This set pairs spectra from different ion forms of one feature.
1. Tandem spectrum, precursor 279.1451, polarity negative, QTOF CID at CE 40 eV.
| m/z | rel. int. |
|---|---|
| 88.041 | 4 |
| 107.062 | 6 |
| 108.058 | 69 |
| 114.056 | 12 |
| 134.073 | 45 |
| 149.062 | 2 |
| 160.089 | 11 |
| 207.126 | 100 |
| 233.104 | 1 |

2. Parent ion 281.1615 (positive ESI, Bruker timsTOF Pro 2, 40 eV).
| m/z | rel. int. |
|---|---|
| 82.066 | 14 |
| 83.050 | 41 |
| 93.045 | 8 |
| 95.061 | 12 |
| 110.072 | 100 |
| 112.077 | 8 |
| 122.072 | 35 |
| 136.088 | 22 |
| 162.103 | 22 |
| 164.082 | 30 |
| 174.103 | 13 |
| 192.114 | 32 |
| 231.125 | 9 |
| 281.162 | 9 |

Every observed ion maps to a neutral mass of 280.1524 from 279.1451 as [M-H]-; 280.1542 from 281.1615 as [M+H]+.
Question: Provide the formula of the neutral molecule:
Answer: C13H20N4O3
Question: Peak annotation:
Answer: from the [M-H]- precursor, 207.126 C10H15N4O-; 160.089 C9H10N3-; 134.073 C7H8N3-; 114.056 C5H8NO2-; 108.058 C5H6N3-
Question: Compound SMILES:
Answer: COCC(=O)NC1CCOCC1Nc1ccnc(C)n1
